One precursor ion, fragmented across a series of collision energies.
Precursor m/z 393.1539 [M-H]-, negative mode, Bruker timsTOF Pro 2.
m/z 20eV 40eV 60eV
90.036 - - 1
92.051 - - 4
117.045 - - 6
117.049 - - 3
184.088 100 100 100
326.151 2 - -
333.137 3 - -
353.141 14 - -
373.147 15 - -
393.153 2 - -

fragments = 373.147 C19H19F2N4O2-; 353.141 C19H18FN4O2-; 184.088 C11H10N3-
formula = C19H21F3N4O2
smiles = Cc1ccnc(-c2ccc(NC(=O)NC(CC3CCCO3)C(F)(F)F)cc2)n1
name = 1-[4-(4-methylpyrimidin-2-yl)phenyl]-3-[1,1,1-trifluoro-3-(oxolan-2-yl)propan-2-yl]urea
